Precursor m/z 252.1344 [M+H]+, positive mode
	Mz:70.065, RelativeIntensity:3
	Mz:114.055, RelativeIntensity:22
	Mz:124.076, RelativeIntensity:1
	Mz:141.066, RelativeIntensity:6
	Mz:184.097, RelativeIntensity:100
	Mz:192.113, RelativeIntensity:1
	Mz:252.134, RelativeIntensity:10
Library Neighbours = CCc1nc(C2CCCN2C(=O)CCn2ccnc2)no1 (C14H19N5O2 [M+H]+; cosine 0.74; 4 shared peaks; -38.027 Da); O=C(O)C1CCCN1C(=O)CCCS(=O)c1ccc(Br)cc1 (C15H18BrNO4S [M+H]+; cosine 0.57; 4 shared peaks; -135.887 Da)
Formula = C12H17N3O3
Precursor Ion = C12H18N3O3+
Diagnostic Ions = 70.065 = pyrrolinium (proline/pyrrolidine immonium)
Groups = carboxylic acid; amide; pyrrolidine; imidazole
Smiles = O=C(O)CC1CCCN1C(=O)CCn1ccnc1
Name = 2-{1-[3-(1H-imidazol-1-yl)propanoyl]pyrrolidin-2-yl}acetic acid
Instrument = Orbitrap ID-X
Collision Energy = NCE 30
